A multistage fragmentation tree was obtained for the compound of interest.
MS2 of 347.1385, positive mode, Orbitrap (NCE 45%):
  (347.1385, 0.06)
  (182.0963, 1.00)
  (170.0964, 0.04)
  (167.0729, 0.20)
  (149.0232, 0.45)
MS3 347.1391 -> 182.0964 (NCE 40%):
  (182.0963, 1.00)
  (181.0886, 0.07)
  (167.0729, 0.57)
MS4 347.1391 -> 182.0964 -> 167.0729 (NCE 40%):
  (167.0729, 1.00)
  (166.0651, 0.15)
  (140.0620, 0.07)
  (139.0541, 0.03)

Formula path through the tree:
C21H19N2O3+ -(C8H7NO3)-> C13H12N+ -(CH3)-> C12H9N+
ADDUCT	[M+H]+
FORMULA	C21H18N2O3
SMILES	Cc1cccc(-c2ncccc2CNC(=O)c2ccc3c(c2)OCO3)c1
NAME	N-{[2-(3-METHYLPHENYL)PYRIDIN-3-YL]METHYL}-2H-1,3-BENZODIOXOLE-5-CARBOXAMIDE
